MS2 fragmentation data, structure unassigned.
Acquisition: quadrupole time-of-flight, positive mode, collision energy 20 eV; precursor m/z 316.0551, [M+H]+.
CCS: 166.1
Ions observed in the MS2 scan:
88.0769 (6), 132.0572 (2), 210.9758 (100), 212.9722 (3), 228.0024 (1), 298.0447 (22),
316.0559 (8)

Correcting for [M+H]+, the parent compound comes out at 316.0551 - 1.0073 = 315.0478 Da.
The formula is C13H18BrNO3 (+2.6 ppm, RDBE 5).
So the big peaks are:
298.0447 C13H17BrNO2+, loss of water (H2O)
210.9758 C9H8BrO+, loss of C4H11NO2
88.0769 C4H10NO+, loss of C9H9BrO2
Conclusion: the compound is CCc1ccc(Br)cc1C(=O)NC(C)(CO)CO, formula C13H18BrNO3.
